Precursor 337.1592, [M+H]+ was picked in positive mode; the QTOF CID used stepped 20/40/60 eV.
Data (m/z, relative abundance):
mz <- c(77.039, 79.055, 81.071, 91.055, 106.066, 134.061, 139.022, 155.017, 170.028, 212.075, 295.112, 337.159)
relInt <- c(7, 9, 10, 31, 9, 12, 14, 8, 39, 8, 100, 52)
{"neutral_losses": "C3H6 (propene) to 295.112", "formula": "C17H24N2O3S", "smiles": "C(NC(=O)C1CC=CCC1)c1cccc(S(=O)(=O)NC(C)C)c1"}
